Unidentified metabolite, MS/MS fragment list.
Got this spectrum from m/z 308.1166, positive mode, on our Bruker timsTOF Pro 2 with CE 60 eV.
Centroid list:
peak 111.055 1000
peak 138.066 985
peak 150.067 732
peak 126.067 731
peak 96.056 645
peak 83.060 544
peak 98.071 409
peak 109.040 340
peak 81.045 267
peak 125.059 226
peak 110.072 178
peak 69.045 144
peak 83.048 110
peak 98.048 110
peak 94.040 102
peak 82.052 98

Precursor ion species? [M+H]+
Monoisotopic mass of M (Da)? 307.1088
Parent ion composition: C15H19ClN3O2+
Key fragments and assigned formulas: 150.067 C7H8N3O+, 138.066 C6H8N3O+, 126.067 C5H8N3O+, 111.055 C5H7N2O+, 109.040 C5H5N2O+, 98.071 C4H8N3+, 96.056 C4H6N3+, 83.060 C4H7N2+
What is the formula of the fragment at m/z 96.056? C4H6N3+
From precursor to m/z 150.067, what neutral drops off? C8H11ClO
What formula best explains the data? C15H18ClN3O2
What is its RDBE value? 8
Anyone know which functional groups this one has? aniline nitrogen, benzene ring, aryl chloride
SMILES: n1ccn(C)c(=O)c1NCC(CC)Oc1ccccc1Cl
